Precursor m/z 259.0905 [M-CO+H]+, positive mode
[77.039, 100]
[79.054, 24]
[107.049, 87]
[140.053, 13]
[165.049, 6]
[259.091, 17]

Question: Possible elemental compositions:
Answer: C15H14N2O2S (+1.9 ppm), C17H15ClO2 (+7.3 ppm), C8H11FN8OS (+7.3 ppm), C9H19ClN2O4S (+9.6 ppm); 43 CHNOPSFCl formulas within 10 ppm
Question: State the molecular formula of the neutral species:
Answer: C15H14N2O2S
Question: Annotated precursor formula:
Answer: C14H15N2OS+
Question: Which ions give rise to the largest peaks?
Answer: 165.049 C8H9N2S+, 140.053 C7H10NS+, 107.049 C7H7O+, 79.054 C6H7+, 77.039 C6H5+
Question: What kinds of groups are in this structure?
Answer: amide; nitrile; benzene ring; thiophene
Question: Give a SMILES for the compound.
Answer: C(#N)c1c(NC(=O)COc2ccccc2)sc(C)c1C
Question: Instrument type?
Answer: Bruker timsTOF Pro 2
Question: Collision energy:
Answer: stepped 20/40/60 eV
Question: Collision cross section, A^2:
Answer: 161.0
